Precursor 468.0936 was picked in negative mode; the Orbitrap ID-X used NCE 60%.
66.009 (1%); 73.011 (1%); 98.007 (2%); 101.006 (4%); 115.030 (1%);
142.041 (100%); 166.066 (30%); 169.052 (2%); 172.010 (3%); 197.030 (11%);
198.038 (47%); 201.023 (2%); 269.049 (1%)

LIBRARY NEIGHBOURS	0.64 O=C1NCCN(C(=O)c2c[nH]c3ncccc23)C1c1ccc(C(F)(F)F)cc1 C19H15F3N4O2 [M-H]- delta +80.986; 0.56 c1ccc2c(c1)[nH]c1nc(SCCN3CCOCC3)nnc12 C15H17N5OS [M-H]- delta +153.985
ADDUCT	[M-H]-
CANDIDATE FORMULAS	C28H21ClNO2P (+2.2 ppm), C18H29Cl2N3O3S2 (-4.0 ppm), C25H19N5OS2 (-4.7 ppm); 176 CHNOPSFCl formulas within 5 ppm
FORMULA	C25H19N5OS2
RDBE	19
SMILES	CCC(Sc1nnc2c(n1)[nH]c1ccccc12)C(=O)N1c2ccccc2Sc2ccccc21
NAME	inauhzin
